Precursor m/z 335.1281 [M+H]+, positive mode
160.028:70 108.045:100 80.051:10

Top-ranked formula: C16H19ClN4O2
Precursor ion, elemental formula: C16H20ClN4O2+
Annotate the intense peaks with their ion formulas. 160.028 C5H7ClN3O+, 108.045 C6H6NO+, 80.051 C5H6N+
Elucidated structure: Cn1ncc(NCc2ccc(OC3CCCC3)nc2)c(Cl)c1=O
MS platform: Bruker timsTOF Pro 2
CE: 40 eV
Collision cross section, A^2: 187.1
